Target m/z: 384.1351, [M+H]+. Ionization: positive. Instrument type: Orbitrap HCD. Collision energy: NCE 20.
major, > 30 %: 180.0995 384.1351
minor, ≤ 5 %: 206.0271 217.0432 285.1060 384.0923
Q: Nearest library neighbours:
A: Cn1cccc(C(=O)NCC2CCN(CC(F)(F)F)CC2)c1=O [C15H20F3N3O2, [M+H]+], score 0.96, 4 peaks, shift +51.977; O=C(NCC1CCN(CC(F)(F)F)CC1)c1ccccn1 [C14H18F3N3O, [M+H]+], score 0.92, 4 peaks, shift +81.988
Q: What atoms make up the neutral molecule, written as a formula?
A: C18H20F3N3OS
Q: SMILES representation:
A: O=C(NCC1CCN(CC(F)(F)F)CC1)c1csc(-c2ccccc2)n1
